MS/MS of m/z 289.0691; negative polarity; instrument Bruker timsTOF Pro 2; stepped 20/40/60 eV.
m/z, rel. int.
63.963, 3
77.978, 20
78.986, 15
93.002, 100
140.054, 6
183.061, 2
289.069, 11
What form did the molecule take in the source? [M-H]-
Give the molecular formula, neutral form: C11H18N2O3S2
Output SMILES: Cc1ccsc1CN(C)C(=O)NCCS(C)(=O)=O
